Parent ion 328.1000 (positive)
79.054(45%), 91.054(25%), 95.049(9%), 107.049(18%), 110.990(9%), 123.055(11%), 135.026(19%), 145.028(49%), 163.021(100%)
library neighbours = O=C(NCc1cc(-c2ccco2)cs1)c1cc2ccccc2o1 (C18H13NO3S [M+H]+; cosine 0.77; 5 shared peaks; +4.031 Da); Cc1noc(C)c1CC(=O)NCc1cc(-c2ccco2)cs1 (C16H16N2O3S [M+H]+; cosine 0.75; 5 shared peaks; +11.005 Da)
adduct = [M+H]+
formula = C18H17NO3S
fragments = 163.021 C9H7OS+; 145.028 C9H5O2+; 135.026 C8H7S+; 107.049 C7H7O+; 95.049 C6H7O+; 91.054 C7H7+; 79.054 C6H7+
smiles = CC(Oc1ccccc1)C(=O)NCc1ccc(-c2ccsc2)o1
instrument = Orbitrap ID-X
collision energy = NCE 60
